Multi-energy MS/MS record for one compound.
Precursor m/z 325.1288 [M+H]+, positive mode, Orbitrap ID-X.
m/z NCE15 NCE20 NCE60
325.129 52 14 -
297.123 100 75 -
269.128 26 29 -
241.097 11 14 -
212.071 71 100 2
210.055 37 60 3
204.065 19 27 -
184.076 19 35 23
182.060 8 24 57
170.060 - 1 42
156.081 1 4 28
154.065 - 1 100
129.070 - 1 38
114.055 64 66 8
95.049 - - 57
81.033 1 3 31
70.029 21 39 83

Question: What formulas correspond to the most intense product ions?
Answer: 114.055 C5H8NO2+, 81.033 C5H5O+, 70.029 C3H4NO+
Question: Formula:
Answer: C17H16N4O3
Question: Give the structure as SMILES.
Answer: O=C(c1nnn(-c2ccccc2)c1-c1ccco1)N1CCOCC1
